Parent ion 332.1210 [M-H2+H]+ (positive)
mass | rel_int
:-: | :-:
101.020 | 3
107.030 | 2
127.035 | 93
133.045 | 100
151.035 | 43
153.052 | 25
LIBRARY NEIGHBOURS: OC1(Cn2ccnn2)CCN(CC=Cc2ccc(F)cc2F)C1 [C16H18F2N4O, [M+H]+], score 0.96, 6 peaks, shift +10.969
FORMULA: C17H17F2N3O2
PRECURSOR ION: C17H16F2N3O2+
RDBE: 10
GROUPS: benzene ring, aryl fluoride
SMILES: c1(CCC)nc(-c2noc(CC(C)c3ccc(F)cc3F)n2)co1
NAME: 5-[2-(2,4-difluorophenyl)propyl]-3-(2-propyl-1,3-oxazol-4-yl)-1,2,4-oxadiazole
INSTRUMENT: Bruker timsTOF Pro 2
COLLISION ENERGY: 60 eV
CCS: 172.8
